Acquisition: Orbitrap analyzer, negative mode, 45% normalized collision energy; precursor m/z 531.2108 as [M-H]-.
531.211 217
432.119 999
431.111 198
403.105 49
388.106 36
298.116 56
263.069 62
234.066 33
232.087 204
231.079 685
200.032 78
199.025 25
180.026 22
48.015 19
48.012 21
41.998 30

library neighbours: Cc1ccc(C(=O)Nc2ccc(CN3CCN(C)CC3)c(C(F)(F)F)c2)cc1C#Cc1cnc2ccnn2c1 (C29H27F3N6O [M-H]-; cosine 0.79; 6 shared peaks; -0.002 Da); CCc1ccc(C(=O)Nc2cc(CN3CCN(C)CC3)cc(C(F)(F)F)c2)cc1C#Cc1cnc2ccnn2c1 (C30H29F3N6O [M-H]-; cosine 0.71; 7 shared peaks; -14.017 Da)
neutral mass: 532.2198
candidate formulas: C25H44Cl2F2OS2 (+0.4 ppm), C20H36Cl2F6N4O (+2.0 ppm), C29H27F3N6O (-3.3 ppm); 204 CHNOPSFCl formulas within 5 ppm
formula: C29H27F3N6O
fragments: 263.069 C15H10F3O-; 232.087 C15H10N3-
diagnostic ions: 41.998 = cyanate
smiles: Cc1ccc(C(=O)Nc2ccc(CN3CCN(C)CC3)c(C(F)(F)F)c2)cc1C#Cc1cnc2[nH]ncc2c1
